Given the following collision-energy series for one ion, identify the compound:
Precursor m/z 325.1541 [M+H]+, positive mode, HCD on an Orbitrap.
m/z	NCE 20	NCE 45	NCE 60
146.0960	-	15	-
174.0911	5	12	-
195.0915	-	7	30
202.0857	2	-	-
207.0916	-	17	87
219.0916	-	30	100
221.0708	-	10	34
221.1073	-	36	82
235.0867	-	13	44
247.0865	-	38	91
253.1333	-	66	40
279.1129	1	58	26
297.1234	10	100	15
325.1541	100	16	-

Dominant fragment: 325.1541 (C19H21N2O3+) at low energy, 219.0916 (C15H11N2+) at high energy.
Suggest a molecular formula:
C19H20N2O3
Molecular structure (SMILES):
CCOC(=O)c1cnc2c(ccc3ccccc32)c1NCCOC
